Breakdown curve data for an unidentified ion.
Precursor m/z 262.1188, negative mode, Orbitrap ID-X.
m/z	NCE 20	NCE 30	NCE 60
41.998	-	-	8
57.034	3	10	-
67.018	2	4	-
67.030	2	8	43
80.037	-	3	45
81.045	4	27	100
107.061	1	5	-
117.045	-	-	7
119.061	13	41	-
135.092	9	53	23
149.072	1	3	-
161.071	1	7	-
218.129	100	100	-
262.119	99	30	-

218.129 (C12H16N3O-) dominates at low energy and 81.045 (C4H5N2-) at high energy.
1. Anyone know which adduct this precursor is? [M-H]-
2. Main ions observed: 218.129 C12H16N3O-; 135.092 C8H11N2-; 119.061 C7H7N2-; 81.045 C4H5N2-; 80.037 C4H4N2-; 67.030 C3H3N2-; 57.034 C3H5O-
3. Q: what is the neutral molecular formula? C13H17N3O3
4. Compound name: rac-(2R,3R)-1-cyclopropyl-2-(1-methyl-1H-imidazol-5-yl)-6-oxopiperidine-3-carboxylic acid
5. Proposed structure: Cn1cncc1C1C(C(=O)O)CCC(=O)N1C1CC1
